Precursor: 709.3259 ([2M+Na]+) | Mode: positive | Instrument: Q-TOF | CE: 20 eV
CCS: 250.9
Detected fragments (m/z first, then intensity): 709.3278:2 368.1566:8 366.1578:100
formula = C14H25N5O3S
